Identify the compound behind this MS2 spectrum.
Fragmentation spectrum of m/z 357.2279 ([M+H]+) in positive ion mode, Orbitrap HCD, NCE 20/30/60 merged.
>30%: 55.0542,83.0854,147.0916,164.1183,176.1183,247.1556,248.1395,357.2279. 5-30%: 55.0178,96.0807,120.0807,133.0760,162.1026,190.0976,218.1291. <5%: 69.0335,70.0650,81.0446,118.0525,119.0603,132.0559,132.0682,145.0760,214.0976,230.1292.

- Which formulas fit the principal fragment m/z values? 176.1183 C10H14N3+, 164.1183 C9H14N3+, 147.0916 C9H11N2+
- What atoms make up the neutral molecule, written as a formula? C20H28N4O2
- Sum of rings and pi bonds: 9
- Detected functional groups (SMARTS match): amide, piperidine, pyrimidine
- Structure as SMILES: O=C(C1CN(C(=O)C2CCCCC2)C1)N1CCC(c2ccncn2)CC1
